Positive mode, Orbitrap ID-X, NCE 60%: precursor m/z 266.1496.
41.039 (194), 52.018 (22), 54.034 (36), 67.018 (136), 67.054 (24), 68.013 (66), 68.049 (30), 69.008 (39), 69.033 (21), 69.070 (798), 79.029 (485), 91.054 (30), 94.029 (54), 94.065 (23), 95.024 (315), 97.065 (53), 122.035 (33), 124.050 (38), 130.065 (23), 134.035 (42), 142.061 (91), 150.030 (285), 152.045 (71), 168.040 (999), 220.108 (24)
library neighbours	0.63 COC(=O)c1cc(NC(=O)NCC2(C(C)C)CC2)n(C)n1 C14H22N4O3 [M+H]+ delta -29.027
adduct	[M+H]+
neutral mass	265.1426
formula	C13H19N3O3
fragments	168.040 C6H6N3O3+, 79.029 C4H3N2+, 69.070 C5H9+
smiles	CCOC(=O)c1[nH]nc(NC(=O)C(C)C2CC2)c1C
